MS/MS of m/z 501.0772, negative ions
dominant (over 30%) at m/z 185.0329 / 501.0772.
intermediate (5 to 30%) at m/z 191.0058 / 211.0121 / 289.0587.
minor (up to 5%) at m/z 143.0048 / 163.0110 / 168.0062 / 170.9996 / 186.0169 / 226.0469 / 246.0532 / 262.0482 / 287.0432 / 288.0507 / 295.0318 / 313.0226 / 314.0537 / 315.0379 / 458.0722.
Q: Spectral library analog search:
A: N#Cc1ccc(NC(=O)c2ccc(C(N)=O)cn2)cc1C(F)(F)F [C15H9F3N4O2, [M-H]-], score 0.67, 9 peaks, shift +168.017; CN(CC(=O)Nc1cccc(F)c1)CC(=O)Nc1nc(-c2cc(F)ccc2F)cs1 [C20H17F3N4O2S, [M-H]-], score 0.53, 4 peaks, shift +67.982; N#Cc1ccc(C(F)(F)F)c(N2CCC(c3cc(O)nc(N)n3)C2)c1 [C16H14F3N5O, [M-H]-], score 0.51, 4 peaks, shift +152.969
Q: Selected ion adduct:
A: [M-H]-
Q: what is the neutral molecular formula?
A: C24H12F6N4O2
Q: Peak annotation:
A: 211.0121 C9H2F3N2O-; 191.0058 C9HF2N2O-; 186.0169 C8H3F3NO-; 185.0329 C8H4F3N2-; 163.0110 C8HF2N2-
Q: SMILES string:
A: N#Cc1ccc(NC(=O)c2cccc(C(=O)Nc3ccc(C#N)c(C(F)(F)F)c3)c2)cc1C(F)(F)F
Q: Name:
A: DJ-V-159
Q: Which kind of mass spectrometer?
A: Orbitrap ID-X
Q: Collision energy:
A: merged NCE 20/45/60
